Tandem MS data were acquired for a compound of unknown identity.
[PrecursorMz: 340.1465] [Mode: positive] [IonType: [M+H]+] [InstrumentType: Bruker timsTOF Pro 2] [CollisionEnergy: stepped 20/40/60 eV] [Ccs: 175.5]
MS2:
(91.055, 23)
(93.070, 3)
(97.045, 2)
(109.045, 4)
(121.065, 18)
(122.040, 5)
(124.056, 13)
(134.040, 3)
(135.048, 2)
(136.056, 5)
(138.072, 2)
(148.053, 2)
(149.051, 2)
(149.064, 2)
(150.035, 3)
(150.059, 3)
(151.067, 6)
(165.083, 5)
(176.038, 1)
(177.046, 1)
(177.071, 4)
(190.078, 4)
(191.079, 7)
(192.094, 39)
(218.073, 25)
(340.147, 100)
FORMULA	C19H18FN3O2
SMILES	COc1ccccc1CC(=O)Nc1c(-c2ccc(F)cc2)ncn1C
NAME	N-[4-(4-fluorophenyl)-1-methyl-1H-imidazol-5-yl]-2-(2-methoxyphenyl)acetamide
